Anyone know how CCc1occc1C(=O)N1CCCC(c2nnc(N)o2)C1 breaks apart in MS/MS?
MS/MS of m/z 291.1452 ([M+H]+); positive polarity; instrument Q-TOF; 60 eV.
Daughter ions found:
#m/z	rel. int.	Annotation
123.0447	100.0	C7H7O2+
108.0213	44.7
80.0263	20.6
95.0495	13.2	C6H7O+
CCS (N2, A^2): 164.2
